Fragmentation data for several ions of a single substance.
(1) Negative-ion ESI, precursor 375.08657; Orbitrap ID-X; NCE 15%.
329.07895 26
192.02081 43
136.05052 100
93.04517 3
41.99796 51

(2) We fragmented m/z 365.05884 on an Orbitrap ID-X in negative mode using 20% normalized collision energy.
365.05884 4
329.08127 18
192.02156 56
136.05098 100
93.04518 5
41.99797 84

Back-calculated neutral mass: 330.0884 from 375.08657 as [M+HCOO]-; 330.0894 from 365.05884 as [M+Cl]-.
formula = C16H15ClN4O2
fragments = from the [M+HCOO]- precursor, 41.99796 CNO-
smiles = O=C(Nc1cccnc1)NC1CC(=O)N(c2ccc(Cl)cc2)C1
